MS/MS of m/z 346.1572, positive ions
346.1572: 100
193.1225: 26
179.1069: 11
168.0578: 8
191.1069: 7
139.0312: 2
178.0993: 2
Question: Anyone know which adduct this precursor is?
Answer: [M+H]+
Question: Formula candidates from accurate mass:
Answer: C12H26Cl2FN5O (+0.2 ppm), C13H23F4N3OS (+0.4 ppm), C20H24ClNO2 (+1.1 ppm); 29 CHNOPSFCl formulas within 5 ppm
Question: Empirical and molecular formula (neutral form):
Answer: C20H24ClNO2
Question: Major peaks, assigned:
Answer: 193.1225 C12H17O2+, 179.1069 C11H15O2+, 168.0578 C9H11ClN+
Question: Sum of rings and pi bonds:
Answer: 9
Question: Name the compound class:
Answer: Organoheterocyclic compounds / Tetrahydroisoquinolines
Question: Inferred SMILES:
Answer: COc1cc2c(cc1OC)C(C)N(CCc1ccc(Cl)cc1)CC2
Question: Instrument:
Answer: Orbitrap ID-X
Question: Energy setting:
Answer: 20% (normalized)
